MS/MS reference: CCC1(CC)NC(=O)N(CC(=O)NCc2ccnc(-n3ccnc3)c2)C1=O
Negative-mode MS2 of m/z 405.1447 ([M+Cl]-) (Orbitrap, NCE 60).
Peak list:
| m/z | rel. int. |
|---|---|
| 155.0819 | 100 |
| 41.9980 | 45 |
| 125.0351 | 26 |
| 325.1047 | 20 |
| 144.0562 | 17 |
| 230.1039 | 17 |
| 44.9977 | 16 |
| 111.0197 | 9 |
